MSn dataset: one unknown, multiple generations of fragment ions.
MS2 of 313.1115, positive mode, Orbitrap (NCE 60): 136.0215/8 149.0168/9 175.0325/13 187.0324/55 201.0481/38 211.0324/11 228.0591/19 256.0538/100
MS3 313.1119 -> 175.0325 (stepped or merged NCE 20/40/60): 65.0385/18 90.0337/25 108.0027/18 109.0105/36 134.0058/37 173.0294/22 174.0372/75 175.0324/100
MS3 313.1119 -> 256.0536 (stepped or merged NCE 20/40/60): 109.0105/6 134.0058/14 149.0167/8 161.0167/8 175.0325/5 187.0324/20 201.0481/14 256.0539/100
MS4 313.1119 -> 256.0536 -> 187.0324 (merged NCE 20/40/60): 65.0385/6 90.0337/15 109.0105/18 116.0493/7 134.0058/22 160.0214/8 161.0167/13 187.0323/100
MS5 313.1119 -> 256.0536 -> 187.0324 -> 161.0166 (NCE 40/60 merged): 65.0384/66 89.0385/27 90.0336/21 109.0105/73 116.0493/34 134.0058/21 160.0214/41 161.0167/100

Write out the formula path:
C16H17N4OS+ -(C3H7N)-> C13H10N3OS+
- Adduct: [M+H]+
- Candidate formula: C16H16N4OS
- What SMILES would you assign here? CC(=NC1CC1)c1c(C)[nH]n(-c2nc3ccccc3s2)c1=O
